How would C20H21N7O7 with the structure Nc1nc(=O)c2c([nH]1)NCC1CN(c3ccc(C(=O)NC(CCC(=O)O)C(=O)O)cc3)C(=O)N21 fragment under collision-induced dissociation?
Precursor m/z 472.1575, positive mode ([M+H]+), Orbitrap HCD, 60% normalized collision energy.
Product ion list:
Product m/z: 132.0444 139.0614 158.0600 165.0646 178.0725 282.0989 297.1097 325.1044
abundance: 27 80 26 25 40 47 100 68
assignment: [C8H6NO+] [C5H7N4O+] [C10H8NO+] [C6H7N5O+] [C7H8N5O+] [C14H12N5O2+] [C14H13N6O2+] [C15H13N6O3+]
